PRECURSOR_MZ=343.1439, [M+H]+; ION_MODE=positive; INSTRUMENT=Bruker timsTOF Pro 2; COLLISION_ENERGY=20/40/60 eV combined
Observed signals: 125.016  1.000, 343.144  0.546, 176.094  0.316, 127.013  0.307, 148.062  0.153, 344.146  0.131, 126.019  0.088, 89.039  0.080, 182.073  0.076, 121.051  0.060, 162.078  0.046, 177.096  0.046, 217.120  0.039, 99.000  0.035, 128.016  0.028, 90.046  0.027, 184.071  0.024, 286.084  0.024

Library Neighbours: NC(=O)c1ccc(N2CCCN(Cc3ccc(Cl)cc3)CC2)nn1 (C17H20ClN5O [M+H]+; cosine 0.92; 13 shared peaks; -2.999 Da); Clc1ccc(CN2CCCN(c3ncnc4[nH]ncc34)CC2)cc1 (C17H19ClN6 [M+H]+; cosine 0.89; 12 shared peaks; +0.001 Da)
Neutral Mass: 342.1360
Formula: C17H19ClN6
Fragments: 217.120 C10H13N6+, 182.073 C10H13ClN+, 176.094 C8H10N5+, 162.078 C7H8N5+, 148.062 C6H6N5+, 125.016 C7H6Cl+, 121.051 C5H5N4+, 89.039 C7H5+
Diagnostic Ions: 125.016 = chlorobenzyl
Smiles: Clc1ccc(CN2CCCN(c3nccn4cnnc34)CC2)cc1
